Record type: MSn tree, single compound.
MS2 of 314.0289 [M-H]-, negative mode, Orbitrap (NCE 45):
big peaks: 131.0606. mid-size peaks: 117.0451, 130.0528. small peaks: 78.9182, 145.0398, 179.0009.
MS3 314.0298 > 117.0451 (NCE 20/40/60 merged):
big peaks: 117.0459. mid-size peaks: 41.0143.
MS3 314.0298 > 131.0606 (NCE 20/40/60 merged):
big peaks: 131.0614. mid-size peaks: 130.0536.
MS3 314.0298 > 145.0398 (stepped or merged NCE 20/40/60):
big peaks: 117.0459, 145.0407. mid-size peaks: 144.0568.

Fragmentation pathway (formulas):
C15H13BrN3- -(C8H8BrN)-> C7H5N2-
C15H13BrN3- -(C7H6BrN)-> C8H7N2-
Predicted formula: C15H14BrN3
Identify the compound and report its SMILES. Brc1ccc(CNCc2nc3ccccc3[nH]2)cc1
